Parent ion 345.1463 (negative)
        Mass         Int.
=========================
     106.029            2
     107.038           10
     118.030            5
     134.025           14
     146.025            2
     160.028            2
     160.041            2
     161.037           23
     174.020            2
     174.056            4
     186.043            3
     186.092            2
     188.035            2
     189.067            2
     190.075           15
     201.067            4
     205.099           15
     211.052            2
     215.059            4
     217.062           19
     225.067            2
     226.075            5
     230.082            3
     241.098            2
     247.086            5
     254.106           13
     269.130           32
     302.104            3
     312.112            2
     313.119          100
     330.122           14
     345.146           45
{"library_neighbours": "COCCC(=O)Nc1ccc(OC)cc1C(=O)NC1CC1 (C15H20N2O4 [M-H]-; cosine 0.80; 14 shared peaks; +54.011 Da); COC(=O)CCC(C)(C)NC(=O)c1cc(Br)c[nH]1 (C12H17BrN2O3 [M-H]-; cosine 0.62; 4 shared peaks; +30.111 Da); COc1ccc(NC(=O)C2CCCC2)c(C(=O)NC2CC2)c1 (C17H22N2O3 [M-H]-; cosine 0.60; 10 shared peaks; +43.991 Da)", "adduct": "[M-H]-", "neutral_mass": "346.1529", "candidate_formulas": "C18H22N2O5 (+2.0 ppm), C16H27O6P (-2.7 ppm), C16H21F3N2O3 (+9.1 ppm); 67 CHNOPSFCl formulas within 10 ppm", "formula": "C18H22N2O5", "fragments": "330.122 C17H18N2O5-; 313.119 C17H17N2O4-; 269.130 C16H17N2O2-; 217.062 C11H9N2O3-; 205.099 C11H13N2O2-; 190.075 C10H10N2O2-; 161.037 C8H5N2O2-; 107.038 C6H5NO-", "smiles": "c1(NC(=O)C2CC(C(=O)OC)C2)ccc(OC)cc1C(=O)NC1CC1", "instrument": "Bruker timsTOF Pro 2", "collision_energy": "20/40/60 eV combined", "ccs": "191.2"}
